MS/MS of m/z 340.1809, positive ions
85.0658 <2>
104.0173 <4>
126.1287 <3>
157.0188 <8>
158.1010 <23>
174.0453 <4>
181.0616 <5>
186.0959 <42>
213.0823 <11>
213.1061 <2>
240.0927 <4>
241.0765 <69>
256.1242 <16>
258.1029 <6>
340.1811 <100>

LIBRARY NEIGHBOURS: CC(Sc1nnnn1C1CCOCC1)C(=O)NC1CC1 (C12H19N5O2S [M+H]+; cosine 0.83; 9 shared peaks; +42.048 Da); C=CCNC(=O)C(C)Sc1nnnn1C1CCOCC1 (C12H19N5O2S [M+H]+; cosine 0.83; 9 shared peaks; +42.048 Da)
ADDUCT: [M+H]+
FORMULA: C15H25N5O2S
PRECURSOR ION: C15H26N5O2S+
SMILES: CC(Sc1nnnn1C1CCOCC1)C(=O)NC1CCCCC1
INSTRUMENT: Bruker timsTOF Pro 2
COLLISION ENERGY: 20 eV
CCS: 185.7
